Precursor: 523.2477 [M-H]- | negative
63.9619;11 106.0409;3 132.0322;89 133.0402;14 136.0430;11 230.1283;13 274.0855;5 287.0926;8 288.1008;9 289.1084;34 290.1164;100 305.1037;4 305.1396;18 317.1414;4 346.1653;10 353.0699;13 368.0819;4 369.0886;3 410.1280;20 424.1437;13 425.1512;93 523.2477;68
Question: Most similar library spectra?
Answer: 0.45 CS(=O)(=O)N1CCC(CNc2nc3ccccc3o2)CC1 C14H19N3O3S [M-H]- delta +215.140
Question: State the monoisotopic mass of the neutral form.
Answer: 524.2570
Question: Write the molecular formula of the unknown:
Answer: C27H36N6O3S
Question: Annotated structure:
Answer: Cc1cnc(Nc2ccc(OCCN3CCCC3)cc2)nc1Nc1cccc(S(=O)(=O)NC(C)(C)C)c1
Question: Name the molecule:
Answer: Fedratinib
Question: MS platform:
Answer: Orbitrap ID-X
Question: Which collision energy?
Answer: stepped or merged NCE 20/45/60
